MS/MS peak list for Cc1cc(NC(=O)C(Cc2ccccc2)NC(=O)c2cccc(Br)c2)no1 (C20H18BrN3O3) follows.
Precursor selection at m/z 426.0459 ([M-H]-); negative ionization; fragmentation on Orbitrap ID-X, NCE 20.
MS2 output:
STRONG [30-100%]: m/z 384.0330 [C18H15BrN3O2-], 97.0399 [C4H5N2O-], 327.9957 [C16H11BrNO2-], 236.9652 [C9H6BrN2O-]
MEDIUM [5-30%]: m/z 235.9574 [C9H5BrN2O-], 292.9786 [C11H8BrN3O2-], 96.0195, 228.0763 [C12H10N3O2-], 78.9182 [Br-], 227.0810 [C13H11N2O2-]
WEAK [0-5%]: m/z 426.0438 [C20H17BrN3O3-], 197.9545 [C7H5BrNO-]
